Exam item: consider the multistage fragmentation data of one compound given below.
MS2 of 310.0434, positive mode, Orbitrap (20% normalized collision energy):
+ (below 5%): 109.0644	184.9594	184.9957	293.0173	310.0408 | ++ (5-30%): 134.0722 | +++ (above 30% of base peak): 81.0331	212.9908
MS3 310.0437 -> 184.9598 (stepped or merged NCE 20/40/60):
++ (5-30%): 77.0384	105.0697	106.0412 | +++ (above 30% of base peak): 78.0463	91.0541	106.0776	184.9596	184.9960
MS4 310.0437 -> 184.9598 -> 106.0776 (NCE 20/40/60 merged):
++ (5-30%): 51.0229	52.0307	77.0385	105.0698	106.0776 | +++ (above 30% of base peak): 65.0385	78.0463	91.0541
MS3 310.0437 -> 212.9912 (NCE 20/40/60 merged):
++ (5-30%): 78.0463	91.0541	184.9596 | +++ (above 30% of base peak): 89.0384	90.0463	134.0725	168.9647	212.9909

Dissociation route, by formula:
C14H17BrNO2+ -(C7H11NO)-> C7H6BrO+
C14H17BrNO2+ -(C5H7NO)-> C9H10BrO+
Fragmented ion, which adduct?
[M+H]+
Which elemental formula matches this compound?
C14H16BrNO2
Structure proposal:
CCOc1ccc(Br)cc1CNCc1ccco1
Compound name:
1-(5-bromo-2-ethoxyphenyl)-N-(furan-2-ylmethyl)methanamine
